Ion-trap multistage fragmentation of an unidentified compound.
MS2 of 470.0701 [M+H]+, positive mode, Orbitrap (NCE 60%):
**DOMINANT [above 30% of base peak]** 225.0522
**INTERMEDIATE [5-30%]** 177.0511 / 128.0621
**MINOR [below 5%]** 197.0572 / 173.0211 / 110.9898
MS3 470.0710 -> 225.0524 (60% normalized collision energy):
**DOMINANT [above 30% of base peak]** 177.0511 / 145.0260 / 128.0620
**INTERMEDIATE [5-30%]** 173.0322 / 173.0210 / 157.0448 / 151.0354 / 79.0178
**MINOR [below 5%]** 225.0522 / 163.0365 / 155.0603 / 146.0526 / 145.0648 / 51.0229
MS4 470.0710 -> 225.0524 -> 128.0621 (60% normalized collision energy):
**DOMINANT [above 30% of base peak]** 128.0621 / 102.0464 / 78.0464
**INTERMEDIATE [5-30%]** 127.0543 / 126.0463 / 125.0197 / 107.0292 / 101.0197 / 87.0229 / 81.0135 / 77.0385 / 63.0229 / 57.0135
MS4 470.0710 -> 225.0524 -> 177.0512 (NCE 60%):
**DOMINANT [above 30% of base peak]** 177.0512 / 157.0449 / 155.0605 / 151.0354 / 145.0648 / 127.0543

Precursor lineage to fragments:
C21H19F3NO4S2+ -(C9H11NO3S2)-> C12H8F3O+ -(C2F3O)-> C10H8+
C21H19F3NO4S2+ -(C9H11NO3S2)-> C12H8F3O+ -(CHFO)-> C11H7F2+
Formula: C21H18F3NO4S2
Smiles: O=C(c1cccs1)N(Cc1ccc(-c2cccc(C(F)(F)F)c2)o1)C1CCS(=O)(=O)C1
